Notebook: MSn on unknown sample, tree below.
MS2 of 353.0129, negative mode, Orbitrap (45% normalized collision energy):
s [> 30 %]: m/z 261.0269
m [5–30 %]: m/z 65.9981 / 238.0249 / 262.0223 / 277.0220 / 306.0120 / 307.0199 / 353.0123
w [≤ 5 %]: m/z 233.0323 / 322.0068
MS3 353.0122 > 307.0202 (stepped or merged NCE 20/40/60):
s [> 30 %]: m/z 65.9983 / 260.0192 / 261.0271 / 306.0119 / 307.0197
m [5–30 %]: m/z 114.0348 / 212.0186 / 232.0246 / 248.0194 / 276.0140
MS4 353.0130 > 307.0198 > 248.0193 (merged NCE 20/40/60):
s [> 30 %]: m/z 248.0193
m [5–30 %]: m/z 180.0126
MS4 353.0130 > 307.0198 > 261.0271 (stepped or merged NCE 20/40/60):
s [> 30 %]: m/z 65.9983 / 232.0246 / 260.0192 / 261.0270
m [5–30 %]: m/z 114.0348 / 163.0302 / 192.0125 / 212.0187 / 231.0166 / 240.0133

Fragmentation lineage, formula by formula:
C13H4F3N4O5- -(NO2)-> C13H4F3N3O3- -(CHNO2)-> C12H3F3N2O-
C13H4F3N4O5- -(NO2)-> C13H4F3N3O3- -(NO2)-> C13H4F3N2O-
Q: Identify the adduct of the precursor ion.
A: [M-H]-
Q: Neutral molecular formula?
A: C13H5F3N4O5
Q: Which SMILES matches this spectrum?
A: FC(F)(F)c1c([N+](=O)[O-])c(-c2cccc([N+](=O)[O-])c2)[nH]c(=O)c1C#N
Q: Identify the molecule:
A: SynuClean-D
